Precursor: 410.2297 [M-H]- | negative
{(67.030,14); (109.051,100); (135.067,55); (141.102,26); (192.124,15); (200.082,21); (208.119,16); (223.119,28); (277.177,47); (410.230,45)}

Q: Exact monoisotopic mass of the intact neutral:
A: 411.2383
Q: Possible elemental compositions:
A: C19H39FNO3PS (-0.6 ppm), C20H39ClFNO2S (-1.0 ppm), C18H33ClF3N5 (-1.7 ppm), C13H30F5N7O2 (-2.8 ppm), C21H29N7O2 (-3.2 ppm); 28 CHNOPSFCl formulas within 5 ppm
Q: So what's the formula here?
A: C21H29N7O2
Q: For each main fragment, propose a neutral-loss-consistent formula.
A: 277.177 C13H21N6O-, 135.067 C6H7N4-, 109.051 C4H5N4-
Q: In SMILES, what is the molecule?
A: CC(C)NC(=O)CN1CCN(c2ncc(C(=O)NCc3ccccc3)c(N)n2)CC1
Q: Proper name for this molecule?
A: 4-AMINO-N-BENZYL-2-(4-{[(PROPAN-2-YL)CARBAMOYL]METHYL}PIPERAZIN-1-YL)PYRIMIDINE-5-CARBOXAMIDE
Q: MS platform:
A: Orbitrap ID-X
Q: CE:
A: NCE 45
